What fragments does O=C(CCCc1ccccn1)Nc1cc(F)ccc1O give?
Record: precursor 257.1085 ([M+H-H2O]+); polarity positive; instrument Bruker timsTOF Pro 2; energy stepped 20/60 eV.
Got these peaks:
strong (>30%): 257.1102 111.0247 164.0516 106.0667
medium (5-30%): 164.0476
